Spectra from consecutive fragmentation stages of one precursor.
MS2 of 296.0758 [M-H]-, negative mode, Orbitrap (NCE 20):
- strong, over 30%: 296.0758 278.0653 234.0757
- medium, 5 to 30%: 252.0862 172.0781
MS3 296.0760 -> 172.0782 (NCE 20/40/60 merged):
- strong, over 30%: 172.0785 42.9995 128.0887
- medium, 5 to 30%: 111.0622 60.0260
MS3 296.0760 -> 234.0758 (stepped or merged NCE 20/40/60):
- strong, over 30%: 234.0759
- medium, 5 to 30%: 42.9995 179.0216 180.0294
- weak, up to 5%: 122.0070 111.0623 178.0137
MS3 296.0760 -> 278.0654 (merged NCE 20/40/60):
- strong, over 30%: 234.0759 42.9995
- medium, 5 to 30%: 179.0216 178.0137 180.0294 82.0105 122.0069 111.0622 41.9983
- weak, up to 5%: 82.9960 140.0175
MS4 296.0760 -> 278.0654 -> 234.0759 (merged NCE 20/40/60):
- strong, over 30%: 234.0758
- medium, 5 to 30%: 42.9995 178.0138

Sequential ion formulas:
C12H15BNO5S- -(C6H4OS)-> C6H11BNO4-
C12H15BNO5S- -(CH2O3)-> C11H13BNO2S-
C12H15BNO5S- -(H2O)-> C12H13BNO4S- -(CO2)-> C11H13BNO2S-
- What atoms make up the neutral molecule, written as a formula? C12H16BNO5S
- Putative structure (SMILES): O=C(O)CC1CCC(NC(=O)Cc2cccs2)B(O)O1
- Identify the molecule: Vaborbactam
